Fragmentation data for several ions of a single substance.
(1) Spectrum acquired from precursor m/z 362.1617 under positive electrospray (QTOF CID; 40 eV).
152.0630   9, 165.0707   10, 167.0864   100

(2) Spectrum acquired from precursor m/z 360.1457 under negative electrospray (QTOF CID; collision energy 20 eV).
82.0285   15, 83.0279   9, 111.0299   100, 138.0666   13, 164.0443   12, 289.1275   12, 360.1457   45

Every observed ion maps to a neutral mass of 361.1544 from 362.1617 as [M+H]+; 361.1530 from 360.1457 as [M-H]-.
1. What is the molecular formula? C20H19N5O2
2. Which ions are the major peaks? from the [M+H]+ precursor, 167.0864 C13H11+; 165.0707 C13H9+
3. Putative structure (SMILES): NC(=O)c1cn(C2CN(C(=O)C(c3ccccc3)c3ccccc3)C2)nn1
